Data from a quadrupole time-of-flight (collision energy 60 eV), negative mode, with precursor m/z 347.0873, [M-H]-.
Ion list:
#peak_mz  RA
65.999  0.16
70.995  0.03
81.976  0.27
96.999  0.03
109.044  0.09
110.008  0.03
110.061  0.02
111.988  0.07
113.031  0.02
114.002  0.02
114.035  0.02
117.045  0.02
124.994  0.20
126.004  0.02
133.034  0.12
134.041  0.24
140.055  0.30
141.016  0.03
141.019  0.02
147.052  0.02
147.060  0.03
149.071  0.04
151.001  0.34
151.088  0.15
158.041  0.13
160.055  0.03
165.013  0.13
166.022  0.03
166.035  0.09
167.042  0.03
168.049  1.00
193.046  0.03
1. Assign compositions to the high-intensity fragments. 165.013 C7H5N2OS-; 124.994 C5H3NOS-; 81.976 C3NS-; 65.999 C3NO-
2. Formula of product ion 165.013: C7H5N2OS-
3. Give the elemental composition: C17H17FN2O3S
4. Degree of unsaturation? 10
5. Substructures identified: carboxylic acid, amide, benzene ring, piperidine, thiazole, aryl fluoride
6. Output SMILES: C1CCCN(C(=O)c2cnc(Cc3ccc(F)cc3)s2)C1C(=O)O
